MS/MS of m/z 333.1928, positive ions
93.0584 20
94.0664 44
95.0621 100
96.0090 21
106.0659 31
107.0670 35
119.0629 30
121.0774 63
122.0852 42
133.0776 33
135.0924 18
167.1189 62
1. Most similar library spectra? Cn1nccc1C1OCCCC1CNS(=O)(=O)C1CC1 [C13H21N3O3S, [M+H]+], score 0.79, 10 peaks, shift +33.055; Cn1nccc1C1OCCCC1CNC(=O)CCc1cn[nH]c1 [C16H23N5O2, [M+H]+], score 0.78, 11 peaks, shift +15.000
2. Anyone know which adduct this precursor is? [M+H]+
3. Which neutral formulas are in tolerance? C17H24N4O3 (+2.1 ppm), C15H21FN8 (-5.4 ppm), C17H24F4N2 (-6.1 ppm); 24 CHNOPSFCl formulas within 10 ppm
4. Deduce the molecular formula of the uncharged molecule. C17H24N4O3
5. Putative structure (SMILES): CC(C)c1nocc1C(=O)NCC1CCCOC1c1ccnn1C
6. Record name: rac-N-{[(2R,3S)-2-(1-methyl-1H-pyrazol-5-yl)oxan-3-yl]methyl}-3-(propan-2-yl)-1,2-oxazole-4-carboxamide
7. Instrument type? Bruker timsTOF Pro 2
8. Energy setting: 60 eV
9. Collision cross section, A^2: 182.0
